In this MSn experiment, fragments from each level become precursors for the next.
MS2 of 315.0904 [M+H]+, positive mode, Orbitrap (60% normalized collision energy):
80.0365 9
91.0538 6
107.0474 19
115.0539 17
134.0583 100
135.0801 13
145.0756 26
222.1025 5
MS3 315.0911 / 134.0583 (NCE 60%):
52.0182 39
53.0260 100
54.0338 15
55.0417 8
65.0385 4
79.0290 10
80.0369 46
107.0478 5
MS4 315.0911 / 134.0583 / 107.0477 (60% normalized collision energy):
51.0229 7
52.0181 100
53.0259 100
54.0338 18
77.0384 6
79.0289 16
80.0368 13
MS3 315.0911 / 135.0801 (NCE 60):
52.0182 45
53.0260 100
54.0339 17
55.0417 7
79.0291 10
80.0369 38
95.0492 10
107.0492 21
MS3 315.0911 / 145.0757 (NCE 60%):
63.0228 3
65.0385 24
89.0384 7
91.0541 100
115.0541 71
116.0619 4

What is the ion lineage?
C15H15N4O2S+, minus C9H9O2S gives C6H6N4+, minus CHN gives C5H5N3+
Write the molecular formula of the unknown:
C15H14N4O2S
Enter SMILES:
O=S(=O)(Nc1cccn2cnnc12)c1ccc2c(c1)CCC2
Chemical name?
N-{[1,2,4]TRIAZOLO[4,3-A]PYRIDIN-8-YL}-2,3-DIHYDRO-1H-INDENE-5-SULFONAMIDE
